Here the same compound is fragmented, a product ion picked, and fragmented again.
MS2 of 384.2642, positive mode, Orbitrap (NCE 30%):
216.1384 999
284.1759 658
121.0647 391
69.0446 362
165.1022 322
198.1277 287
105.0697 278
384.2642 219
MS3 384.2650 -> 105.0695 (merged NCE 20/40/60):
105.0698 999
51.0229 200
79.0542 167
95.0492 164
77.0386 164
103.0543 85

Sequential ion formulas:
C23H34N3O2+ -(C15H25N3O2)-> C8H9+
Question: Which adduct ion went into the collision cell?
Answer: [M+H]+
Question: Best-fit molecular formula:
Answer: C23H33N3O2
Question: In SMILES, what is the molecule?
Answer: OC1CC(Cn2cccn2)CC1NCc1ccccc1COC1CCCCC1
Question: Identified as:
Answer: rac-(1R,2R)-2-[({2-[(cyclohexyloxy)methyl]phenyl}methyl)amino]-4-[(1H-pyrazol-1-yl)methyl]cyclopentan-1-ol
